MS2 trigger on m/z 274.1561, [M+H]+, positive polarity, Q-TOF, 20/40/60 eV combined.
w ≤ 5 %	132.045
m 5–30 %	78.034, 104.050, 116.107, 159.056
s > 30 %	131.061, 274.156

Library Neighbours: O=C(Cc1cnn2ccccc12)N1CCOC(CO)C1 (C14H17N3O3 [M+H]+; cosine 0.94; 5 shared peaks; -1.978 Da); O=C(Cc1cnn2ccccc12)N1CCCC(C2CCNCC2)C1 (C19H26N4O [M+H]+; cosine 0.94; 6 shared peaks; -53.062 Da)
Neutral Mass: 273.1477
Candidate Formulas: C12H20FN3O3 (-0.2 ppm), C8H19N9S (+1.5 ppm), C15H19N3O2 (+4.0 ppm), C8H16FN9O (+9.7 ppm); 14 CHNOPSFCl formulas within 10 ppm
Formula: C15H19N3O2
Fragments: 159.056 C9H7N2O+, 131.061 C8H7N2+, 116.107 C6H14NO+, 78.034 C5H4N+
Smiles: CC1CN(C(=O)Cc2cnn3ccccc23)CCCO1
